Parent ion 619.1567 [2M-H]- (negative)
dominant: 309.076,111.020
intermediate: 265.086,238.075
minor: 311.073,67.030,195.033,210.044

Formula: C13H15ClN4O3
Fragments: 309.076 C13H14ClN4O3-; 265.086 C12H14ClN4O-; 111.020 C4H3N2O2-
Smiles: CCn1cc(Cl)cc1C(=O)NCCn1cnc(C(=O)O)c1
Instrument: Bruker timsTOF Pro 2
Collision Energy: 20/40/60 eV combined
Ccs: 225.2
